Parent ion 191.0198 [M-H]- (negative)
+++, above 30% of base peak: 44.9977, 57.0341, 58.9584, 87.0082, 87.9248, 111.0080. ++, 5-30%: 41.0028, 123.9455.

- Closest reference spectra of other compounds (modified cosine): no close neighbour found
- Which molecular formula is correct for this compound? C6H8O7
- How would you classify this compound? Tricarboxylic acids and derivatives
- What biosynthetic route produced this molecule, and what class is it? Fatty acids / Fatty Acids and Conjugates
- What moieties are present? carboxylic acid, alcohol
- Which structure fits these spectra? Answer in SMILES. O=C(O)CC(O)(CC(=O)O)C(=O)O
- Name: citric acid
- Known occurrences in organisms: Caenorhabditis elegans, Aronia melanocarpa, Vaccinium macrocarpon, Punica granatum and others
- Instrument: Orbitrap ID-X
- Energy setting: 60% (normalized)
